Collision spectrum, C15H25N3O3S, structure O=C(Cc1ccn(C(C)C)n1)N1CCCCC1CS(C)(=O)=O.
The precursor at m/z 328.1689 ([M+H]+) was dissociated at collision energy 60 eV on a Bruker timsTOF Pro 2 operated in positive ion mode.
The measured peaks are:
strong (>30%): 81.0451 [C4H5N2+] 84.0813 [C5H10N+]
medium (5-30%): 123.0921 [C7H11N2+]
weak (<5%): 95.0165 [C2H7O2S+] 98.0971 [C6H12N+] 178.0901 [C7H16NO2S+]
